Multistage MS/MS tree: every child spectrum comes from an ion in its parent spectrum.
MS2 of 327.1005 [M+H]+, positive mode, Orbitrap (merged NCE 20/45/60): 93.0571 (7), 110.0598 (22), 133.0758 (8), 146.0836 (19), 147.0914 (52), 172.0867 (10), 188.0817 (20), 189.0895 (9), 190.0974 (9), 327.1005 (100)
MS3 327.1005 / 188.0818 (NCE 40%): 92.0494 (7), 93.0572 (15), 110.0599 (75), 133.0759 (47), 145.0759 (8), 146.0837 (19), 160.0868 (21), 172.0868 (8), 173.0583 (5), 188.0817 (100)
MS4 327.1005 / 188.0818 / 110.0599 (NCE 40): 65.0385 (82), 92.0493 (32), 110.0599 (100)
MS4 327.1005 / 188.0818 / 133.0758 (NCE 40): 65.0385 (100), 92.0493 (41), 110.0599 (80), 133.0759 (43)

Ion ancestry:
C17H16ClN4O+, minus C7H6ClN gives C10H10N3O+, minus C2HNO gives C8H9N2+
{"formula": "C17H15ClN4O", "smiles": "Cc1ccc2nc(C)c(C(=O)NN=Cc3cccc(Cl)c3)n2c1", "name": "N'-(3-chlorobenzylidene)-2,6-dimethylimidazo[1,2-a]pyridine-3-carbohydrazide"}
